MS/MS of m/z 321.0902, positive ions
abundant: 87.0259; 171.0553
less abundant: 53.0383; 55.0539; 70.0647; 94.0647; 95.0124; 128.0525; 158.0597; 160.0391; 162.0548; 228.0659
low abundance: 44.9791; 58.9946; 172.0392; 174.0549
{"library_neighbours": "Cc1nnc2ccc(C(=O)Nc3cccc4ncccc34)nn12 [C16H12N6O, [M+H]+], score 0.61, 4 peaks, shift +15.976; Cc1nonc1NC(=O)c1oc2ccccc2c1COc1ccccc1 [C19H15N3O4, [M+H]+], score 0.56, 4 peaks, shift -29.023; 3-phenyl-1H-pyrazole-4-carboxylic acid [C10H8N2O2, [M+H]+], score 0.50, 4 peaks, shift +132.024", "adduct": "[M+H]+", "neutral_mass": "320.0831", "formula": "C15H16N2O4S", "precursor_ion": "C15H17N2O4S+", "groups": "carboxylic acid, imide, secondary amine, thioether, benzene ring", "smiles": "CC1(C)SC(CN2C(=O)c3ccccc3C2=O)NC1C(=O)O", "instrument": "Orbitrap ID-X", "collision_energy": "NCE 60"}
